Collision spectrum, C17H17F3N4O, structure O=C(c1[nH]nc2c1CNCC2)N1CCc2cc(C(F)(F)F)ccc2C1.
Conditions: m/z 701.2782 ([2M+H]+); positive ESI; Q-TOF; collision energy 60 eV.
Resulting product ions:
159.0040 10
150.0664 100 C7H8N3O+
80.0504 88
CCS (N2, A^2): 250.7
